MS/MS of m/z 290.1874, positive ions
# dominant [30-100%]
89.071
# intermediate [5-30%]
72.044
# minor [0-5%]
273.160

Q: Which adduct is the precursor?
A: [M+H]+
Q: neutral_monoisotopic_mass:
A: 289.1790
Q: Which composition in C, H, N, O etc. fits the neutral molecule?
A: C16H23N3O2
Q: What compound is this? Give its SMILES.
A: C(CNC(=O)NC1CCC(c2ccccc2)CC1)C(N)=O
Q: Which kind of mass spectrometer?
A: Orbitrap ID-X
Q: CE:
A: 20% (normalized)
